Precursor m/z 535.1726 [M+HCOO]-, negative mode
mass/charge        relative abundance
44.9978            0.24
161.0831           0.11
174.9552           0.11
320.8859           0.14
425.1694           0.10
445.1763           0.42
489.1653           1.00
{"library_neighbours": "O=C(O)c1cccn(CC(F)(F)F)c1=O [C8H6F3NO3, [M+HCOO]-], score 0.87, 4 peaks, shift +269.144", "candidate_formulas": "C22H23N10O2P (+0.2 ppm), C23H22F4N6O2 (+0.7 ppm), C14H29Cl2FN10O4 (+2.0 ppm); 186 CHNOPSFCl formulas within 5 ppm", "formula": "C23H22F4N6O2", "smiles": "Cc1cc(C(C)Nc2nccc(N3C(=O)OCC3C(C)F)n2)ncc1-c1ccnc(C(F)(F)F)c1", "instrument": "Orbitrap ID-X, MSn scans merged into one pseudo-MS2", "collision_energy": "stepped or merged NCE 15/20/40/60"}
